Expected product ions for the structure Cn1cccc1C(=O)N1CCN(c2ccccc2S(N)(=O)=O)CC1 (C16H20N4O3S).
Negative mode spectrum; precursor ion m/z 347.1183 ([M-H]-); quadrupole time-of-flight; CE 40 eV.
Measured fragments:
abundant | 92.0504 [C6H6N-],156.0123 [C6H6NO2S-],242.1299 [C14H16N3O-]
less abundant | 80.0502 [C5H6N-],123.0562 [C6H7N2O-],149.0720 [C8H9N2O-],161.0719 [C9H9N2O-],197.0391 [C8H9N2O2S-],347.1177 [C16H19N4O3S-]
low abundance | 117.0460 [C7H5N2-],118.0663 [C8H8N-],131.0620 [C8H7N2-],133.0769 [C8H9N2-],134.0071 [C7H4NS-],171.0218 [C6H7N2O2S-],182.0281 [C8H8NO2S-],223.0547 [C10H11N2O2S-],240.1148 [C14H14N3O-],306.0917 [C14H16N3O3S-]
